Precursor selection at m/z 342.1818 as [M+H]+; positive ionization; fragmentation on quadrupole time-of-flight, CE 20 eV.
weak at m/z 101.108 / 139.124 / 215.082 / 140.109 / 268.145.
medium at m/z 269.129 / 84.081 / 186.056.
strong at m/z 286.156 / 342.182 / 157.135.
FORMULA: C19H23N3O3
SMILES: CCC(=O)NC1CCCN(C(=O)Cc2cc(-c3ccccc3)on2)C1
NAME: N-{1-[2-(5-phenyl-1,2-oxazol-3-yl)acetyl]piperidin-3-yl}propanamide
